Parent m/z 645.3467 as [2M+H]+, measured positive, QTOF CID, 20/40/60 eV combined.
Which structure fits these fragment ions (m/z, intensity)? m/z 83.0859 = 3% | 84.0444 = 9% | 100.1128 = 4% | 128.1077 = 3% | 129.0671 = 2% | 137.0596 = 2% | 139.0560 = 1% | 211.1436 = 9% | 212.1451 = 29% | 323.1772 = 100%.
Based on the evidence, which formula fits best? C17H23FN2O3
Assigned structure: CC(C)(C)C(COc1ccccc1F)NC(=O)C1CCC(=O)N1
